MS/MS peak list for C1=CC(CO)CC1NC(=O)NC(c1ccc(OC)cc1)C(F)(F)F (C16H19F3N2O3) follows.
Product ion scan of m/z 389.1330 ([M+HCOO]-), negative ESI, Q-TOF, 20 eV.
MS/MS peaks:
138.0561;100% 283.1103;16% 323.1215;94%
CCS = 188.8
